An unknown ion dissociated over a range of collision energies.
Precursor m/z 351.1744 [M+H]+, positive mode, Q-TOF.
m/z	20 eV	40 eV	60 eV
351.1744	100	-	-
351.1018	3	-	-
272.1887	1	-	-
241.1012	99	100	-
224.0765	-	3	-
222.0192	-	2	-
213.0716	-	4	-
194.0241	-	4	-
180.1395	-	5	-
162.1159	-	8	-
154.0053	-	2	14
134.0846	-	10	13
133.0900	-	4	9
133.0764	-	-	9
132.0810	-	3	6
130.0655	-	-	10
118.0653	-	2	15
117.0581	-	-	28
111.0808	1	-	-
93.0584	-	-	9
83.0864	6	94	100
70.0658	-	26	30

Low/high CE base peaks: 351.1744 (C18H27N2O3S+) / 83.0864 (C6H11+).
FORMULA: C18H26N2O3S
SMILES: CS(=O)(=O)c1ccccc1NC1CCN(C(=O)C2CCCCC2)C1
